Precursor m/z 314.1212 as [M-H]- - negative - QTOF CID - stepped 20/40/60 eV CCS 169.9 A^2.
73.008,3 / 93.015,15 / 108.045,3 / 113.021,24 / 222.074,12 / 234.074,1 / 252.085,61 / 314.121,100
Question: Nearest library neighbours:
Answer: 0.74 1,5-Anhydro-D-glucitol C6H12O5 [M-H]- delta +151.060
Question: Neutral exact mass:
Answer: 315.1282
Question: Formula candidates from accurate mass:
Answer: C15H19F2NO4 (+0.8 ppm), C11H21N7S2 (-4.8 ppm), C13H18F5NO2 (+8.6 ppm); 40 CHNOPSFCl formulas within 10 ppm
Question: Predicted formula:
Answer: C15H19F2NO4
Question: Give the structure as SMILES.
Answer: O=C(NCC1(OCCO)CCOCC1)c1cc(F)cc(F)c1
